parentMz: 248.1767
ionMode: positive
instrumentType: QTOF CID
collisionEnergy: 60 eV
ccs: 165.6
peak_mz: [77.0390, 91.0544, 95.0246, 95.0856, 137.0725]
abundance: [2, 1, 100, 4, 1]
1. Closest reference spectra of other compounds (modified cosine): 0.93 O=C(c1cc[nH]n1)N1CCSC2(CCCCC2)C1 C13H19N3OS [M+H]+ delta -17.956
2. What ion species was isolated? [M+H-H2O]+
3. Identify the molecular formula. C14H23N3O2
4. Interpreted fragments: 95.0856 C7H11+, 95.0246 C4H3N2O+
5. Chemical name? N-[(1-hydroxy-2-methylcyclopentyl)methyl]-1-(propan-2-yl)-1H-pyrazole-3-carboxamide
6. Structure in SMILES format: CC(C)n1ccc(C(=O)NCC2(O)CCCC2C)n1
